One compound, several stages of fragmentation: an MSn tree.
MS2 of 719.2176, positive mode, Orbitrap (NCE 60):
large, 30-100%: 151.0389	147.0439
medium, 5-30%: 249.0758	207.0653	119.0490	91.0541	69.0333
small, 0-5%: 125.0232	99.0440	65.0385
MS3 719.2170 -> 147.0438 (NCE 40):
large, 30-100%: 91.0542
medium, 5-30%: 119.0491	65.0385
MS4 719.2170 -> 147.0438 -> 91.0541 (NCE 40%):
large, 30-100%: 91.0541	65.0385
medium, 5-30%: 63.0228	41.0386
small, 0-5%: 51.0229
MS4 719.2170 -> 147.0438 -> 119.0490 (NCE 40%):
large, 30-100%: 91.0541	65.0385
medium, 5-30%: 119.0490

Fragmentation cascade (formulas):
C34H39O17+ -(C25H32O15)-> C9H7O2+ -(C2O2)-> C7H7+
C34H39O17+ -(C25H32O15)-> C9H7O2+ -(CO)-> C8H7O+
Adduct	[M+H]+
Formula	C34H38O17
Class	Organic oxygen compounds / Organooxygen compounds
Name	Aloenin B
Smiles	COc1cc(-c2c(C)cc(OC3OC(CO)C(O)C(O)C3O)cc2OC2OC(CO)C(O)C(O)C2OC(=O)C=Cc2ccc(O)cc2)oc(=O)c1
Reported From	Aloe vera, Aloe ferox and 2 more
